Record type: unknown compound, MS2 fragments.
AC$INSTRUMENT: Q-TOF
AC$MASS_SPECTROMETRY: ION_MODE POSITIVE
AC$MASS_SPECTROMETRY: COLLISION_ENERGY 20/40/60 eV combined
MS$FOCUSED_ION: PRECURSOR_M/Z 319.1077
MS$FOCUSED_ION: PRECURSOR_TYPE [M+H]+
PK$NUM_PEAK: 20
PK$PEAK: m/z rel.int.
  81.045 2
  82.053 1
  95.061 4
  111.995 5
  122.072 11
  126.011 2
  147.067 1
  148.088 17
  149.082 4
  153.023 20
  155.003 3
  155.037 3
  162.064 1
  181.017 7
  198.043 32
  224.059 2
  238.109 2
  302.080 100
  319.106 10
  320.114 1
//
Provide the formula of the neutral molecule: C14H15ClN6O
Substructures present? amide, aniline nitrogen, pyridine, piperazine, aryl chloride
What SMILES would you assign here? NC(=O)c1cnc(N2CCN(c3cnccn3)CC2)c(Cl)c1
Which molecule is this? 5-chloro-6-[4-(pyrazin-2-yl)piperazin-1-yl]pyridine-3-carboxamide
